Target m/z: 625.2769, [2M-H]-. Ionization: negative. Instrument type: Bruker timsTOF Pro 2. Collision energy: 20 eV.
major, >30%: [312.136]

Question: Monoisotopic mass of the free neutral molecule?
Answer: 313.1426
Question: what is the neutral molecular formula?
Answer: C17H19N3O3
Question: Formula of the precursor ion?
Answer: C34H37N6O6-
